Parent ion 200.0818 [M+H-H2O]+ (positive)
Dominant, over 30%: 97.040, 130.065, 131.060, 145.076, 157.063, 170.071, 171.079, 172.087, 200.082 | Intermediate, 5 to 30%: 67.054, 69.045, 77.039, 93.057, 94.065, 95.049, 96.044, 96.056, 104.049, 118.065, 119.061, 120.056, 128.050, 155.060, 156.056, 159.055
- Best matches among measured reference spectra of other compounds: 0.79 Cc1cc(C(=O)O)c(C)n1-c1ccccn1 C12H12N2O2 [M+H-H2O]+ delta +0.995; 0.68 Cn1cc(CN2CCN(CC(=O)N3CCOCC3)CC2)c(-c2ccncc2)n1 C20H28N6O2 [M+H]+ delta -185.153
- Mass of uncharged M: 217.0851
- Which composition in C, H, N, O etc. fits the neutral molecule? C11H11N3O2
- Functional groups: carboxylic acid; pyrimidine
- SMILES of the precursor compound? Cc1cc(C(=O)O)c(C)n1-c1ncccn1
- MS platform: Orbitrap ID-X
- Which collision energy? NCE 45%
